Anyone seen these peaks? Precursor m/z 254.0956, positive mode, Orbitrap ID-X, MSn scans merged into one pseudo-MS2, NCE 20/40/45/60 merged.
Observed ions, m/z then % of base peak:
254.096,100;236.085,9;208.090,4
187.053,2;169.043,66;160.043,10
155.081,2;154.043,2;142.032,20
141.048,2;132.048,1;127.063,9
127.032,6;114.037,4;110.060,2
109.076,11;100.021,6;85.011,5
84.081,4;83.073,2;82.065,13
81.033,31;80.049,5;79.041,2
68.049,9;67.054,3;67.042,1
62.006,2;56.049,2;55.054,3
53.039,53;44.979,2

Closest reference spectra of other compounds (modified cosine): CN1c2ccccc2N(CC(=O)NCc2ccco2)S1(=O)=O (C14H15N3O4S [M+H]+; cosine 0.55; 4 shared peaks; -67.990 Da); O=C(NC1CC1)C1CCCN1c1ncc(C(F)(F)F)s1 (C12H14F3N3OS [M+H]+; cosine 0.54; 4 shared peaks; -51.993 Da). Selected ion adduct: [M+H]+. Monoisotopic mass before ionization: 253.0885. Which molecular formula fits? C11H15N3O2S. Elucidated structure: O=C(O)C1CCCN(c2nc(C3CC3)ns2)C1.
